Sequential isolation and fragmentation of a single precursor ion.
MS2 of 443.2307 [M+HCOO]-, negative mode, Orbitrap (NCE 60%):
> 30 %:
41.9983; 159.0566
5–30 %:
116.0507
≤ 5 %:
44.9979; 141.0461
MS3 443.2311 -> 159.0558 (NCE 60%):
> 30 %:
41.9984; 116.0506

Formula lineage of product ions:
C23H31N4O5- -(C14H24N2O4)-> C9H7N2O-
{"formula": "C22H30N4O3", "smiles": "c12ccccc1cc(C(=O)NCCC(=O)N1CCC(N3CCC(C)(O)C3)CC1)[nH]2"}
